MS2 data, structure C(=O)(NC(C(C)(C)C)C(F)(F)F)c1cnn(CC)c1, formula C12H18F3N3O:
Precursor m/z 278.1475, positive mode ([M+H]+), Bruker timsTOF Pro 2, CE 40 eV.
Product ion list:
m/z 79.0542/2|95.0244/63 (C4H3N2O+)|97.0765/10 (C5H9N2+)|99.0604/2 (C6H8F+)|123.0556/100 (C6H7N2O+)|140.0826/3 (C6H10N3O+)|174.0479/5 (C6H6F2N3O+)|202.0792/12 (C8H10F2N3O+)|230.1096/2 (C10H14F2N3O+)|258.1420/5 (C12H18F2N3O+)
Ion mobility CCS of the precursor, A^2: 161.0
